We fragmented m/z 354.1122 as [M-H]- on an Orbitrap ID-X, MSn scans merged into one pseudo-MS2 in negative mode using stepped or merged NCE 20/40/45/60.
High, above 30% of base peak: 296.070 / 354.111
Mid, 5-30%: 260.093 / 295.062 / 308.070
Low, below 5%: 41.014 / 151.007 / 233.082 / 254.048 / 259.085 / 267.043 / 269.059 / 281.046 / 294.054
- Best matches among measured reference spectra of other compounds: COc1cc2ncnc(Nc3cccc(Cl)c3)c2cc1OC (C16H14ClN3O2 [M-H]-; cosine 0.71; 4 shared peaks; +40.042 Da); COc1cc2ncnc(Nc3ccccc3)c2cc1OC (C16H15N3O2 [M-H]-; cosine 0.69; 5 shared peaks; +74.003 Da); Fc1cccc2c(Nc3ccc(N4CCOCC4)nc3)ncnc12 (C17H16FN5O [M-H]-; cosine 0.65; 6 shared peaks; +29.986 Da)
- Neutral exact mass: 355.1200
- What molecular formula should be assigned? C18H18ClN5O
- What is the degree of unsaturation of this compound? 12
- Compound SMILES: OCCCNc1cc(-c2ccnc(Nc3cccc(Cl)c3)n2)ccn1
